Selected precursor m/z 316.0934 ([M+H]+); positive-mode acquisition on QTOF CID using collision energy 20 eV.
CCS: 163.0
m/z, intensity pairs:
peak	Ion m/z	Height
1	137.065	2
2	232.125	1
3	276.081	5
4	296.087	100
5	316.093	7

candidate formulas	C14H19FNO2PS (+1.0 ppm), C13H15F2N3O2S (+2.6 ppm), C13H18FN3OS2 (-4.5 ppm), C11H23FNO2PS2 (-9.7 ppm); 51 CHNOPSFCl formulas within 10 ppm
formula	C13H15F2N3O2S
groups	aniline nitrogen, sulfonamide, benzene ring, pyrazole
smiles	Cc1cnn(C)c1S(=O)(=O)Nc1cccc(C(C)(F)F)c1
